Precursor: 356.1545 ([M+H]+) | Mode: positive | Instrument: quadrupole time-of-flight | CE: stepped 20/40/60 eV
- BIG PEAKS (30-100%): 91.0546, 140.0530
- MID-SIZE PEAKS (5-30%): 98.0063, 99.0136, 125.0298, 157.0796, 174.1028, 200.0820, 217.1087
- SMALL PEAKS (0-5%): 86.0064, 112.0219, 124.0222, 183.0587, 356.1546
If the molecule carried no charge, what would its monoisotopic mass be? 355.1467
MolecularFormula: C18H21N5OS
Main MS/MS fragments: 217.1087 C11H13N4O+; 200.0820 C11H10N3O+; 174.1028 C10H12N3+; 157.0796 C7H13N2S+; 140.0530 C7H10NS+; 125.0298 C6H7NS+; 91.0546 C7H7+
Assign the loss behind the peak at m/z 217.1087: C7H9NS
Which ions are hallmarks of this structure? 91.0546 = benzyl/tropylium
Detected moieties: urea, benzene ring, pyrazole, thiazole
Which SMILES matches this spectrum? CCC(C)(NC(=O)Nc1ccnn1Cc1ccccc1)c1nccs1
